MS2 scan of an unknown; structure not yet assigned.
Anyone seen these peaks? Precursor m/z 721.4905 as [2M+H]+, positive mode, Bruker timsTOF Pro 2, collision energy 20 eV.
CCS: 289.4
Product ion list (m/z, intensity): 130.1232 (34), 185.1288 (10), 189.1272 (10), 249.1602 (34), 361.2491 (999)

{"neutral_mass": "360.2413", "formula": "C21H32N2O3", "groups": "urea, benzene ring", "smiles": "C1(Oc2ccc(CNC(=O)NC3CCOC(C)(C)C3)cc2)CCCCC1"}
